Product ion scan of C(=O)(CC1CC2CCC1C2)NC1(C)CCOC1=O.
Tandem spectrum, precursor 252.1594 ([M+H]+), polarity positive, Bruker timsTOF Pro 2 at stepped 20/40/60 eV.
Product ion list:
[65.039] 3 [C5H5+]; [67.054] 35 [C5H7+]; [70.065] 10 [C4H8N+]; [79.054] 3 [C6H7+]; [81.070] 6 [C6H9+]; [88.076] 23 [C4H10NO+]; [95.086] 24 [C7H11+]; [99.044] 5 [C5H7O2+]; [109.101] 100 [C8H13+]; [116.071] 41 [C5H10NO2+]; [137.096] 38 [C9H13O+]; [224.166] 4 [C13H22NO2+]; [234.150] 3 [C14H20NO2+]; [252.160] 16 [C14H22NO3+]
Ion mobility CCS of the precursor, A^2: 159.2
